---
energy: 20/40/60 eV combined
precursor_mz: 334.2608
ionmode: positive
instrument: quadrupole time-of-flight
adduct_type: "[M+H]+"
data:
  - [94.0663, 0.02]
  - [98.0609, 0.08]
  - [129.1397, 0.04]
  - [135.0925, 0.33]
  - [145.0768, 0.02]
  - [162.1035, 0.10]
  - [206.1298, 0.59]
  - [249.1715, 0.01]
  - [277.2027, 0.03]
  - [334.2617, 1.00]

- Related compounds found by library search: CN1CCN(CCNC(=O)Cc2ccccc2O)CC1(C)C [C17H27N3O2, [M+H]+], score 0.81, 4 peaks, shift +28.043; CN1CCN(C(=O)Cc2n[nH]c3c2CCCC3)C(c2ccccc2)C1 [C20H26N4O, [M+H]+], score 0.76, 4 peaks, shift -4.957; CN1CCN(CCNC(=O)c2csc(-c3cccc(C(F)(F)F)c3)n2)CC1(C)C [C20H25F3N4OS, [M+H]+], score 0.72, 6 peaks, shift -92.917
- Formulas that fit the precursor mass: C18H31N5O (+2.0 ppm), C16H36N3O2P (-3.0 ppm), C17H36ClN3O (-3.5 ppm), C17H35NO5 (+6.0 ppm), C15H35N5OS (-8.1 ppm); 7 CHNOPSFCl formulas within 10 ppm
- Elemental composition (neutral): C18H31N5O
- Hydrogen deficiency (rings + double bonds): 6
- Tentative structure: CN1CCN(CCNC(=O)C2CCc3cnn(C)c3C2)CC1(C)C
